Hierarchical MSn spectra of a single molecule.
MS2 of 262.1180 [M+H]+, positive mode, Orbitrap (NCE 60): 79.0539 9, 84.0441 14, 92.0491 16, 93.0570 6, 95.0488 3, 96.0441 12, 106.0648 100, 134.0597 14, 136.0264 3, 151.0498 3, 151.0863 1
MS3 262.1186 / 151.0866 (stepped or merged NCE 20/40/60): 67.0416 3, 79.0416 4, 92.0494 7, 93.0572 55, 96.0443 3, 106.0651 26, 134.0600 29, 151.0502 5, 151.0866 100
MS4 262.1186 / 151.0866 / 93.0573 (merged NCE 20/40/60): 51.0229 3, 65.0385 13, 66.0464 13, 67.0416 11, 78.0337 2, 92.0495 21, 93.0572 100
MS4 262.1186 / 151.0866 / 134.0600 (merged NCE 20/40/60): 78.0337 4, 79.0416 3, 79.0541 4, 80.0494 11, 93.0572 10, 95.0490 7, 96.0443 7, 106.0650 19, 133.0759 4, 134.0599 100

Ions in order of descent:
C13H16N3O3+, minus C5H5NO2 gives C8H11N2O+, minus C2H4NO gives C6H7N+
C13H16N3O3+, minus C5H5NO2 gives C8H11N2O+, minus H3N gives C8H8NO+
Q: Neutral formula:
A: C13H15N3O3
Q: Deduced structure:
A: O=C1CCC(NC(=O)CCc2cccnc2)C(=O)N1
